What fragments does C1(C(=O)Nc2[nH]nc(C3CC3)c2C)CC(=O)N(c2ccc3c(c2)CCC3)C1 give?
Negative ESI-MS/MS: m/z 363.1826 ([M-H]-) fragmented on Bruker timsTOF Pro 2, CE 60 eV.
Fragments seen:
130.0660 <9%> 132.0822 <19%> 136.0882 <97%> 146.0714 <11%> 162.0678 <100%> 172.0885 <8%> 186.0918 <6%> 190.0985 <20%>
CCS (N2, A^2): 204.7
